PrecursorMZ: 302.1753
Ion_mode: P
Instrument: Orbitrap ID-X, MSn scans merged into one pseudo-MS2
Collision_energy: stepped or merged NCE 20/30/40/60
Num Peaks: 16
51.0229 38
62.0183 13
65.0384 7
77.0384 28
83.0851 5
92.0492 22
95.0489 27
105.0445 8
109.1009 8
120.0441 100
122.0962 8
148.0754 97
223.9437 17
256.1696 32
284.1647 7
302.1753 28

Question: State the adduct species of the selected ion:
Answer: [M+H]+
Question: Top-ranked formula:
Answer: C18H23NO3
Question: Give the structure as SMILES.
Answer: CCN(C(=O)C12CCC(C)(C(=O)O1)C2(C)C)c1ccccc1
